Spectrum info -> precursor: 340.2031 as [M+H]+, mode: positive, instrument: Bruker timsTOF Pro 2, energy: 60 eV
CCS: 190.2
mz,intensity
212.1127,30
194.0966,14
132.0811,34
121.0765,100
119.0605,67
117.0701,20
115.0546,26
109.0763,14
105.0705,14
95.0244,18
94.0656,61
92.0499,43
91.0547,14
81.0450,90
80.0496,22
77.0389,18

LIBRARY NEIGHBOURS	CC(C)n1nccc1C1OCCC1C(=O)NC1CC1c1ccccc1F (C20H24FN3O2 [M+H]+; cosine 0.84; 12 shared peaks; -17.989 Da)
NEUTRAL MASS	339.1947
FORMULA	C20H25N3O2
FRAGMENTS	121.0765 C7H9N2+; 119.0605 C7H7N2+; 94.0656 C6H8N+; 92.0499 C6H6N+; 81.0450 C4H5N2+
DIAGNOSTIC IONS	77.0389 = phenyl
RDBE	10
SMILES	CC(C)n1nccc1C1OCCC1C(=O)Nc1ccc2c(c1)CCC2
NAME	(2S,3S)-N-(2,3-dihydro-1H-inden-5-yl)-2-[1-(propan-2-yl)-1H-pyrazol-5-yl]oxolane-3-carboxamide
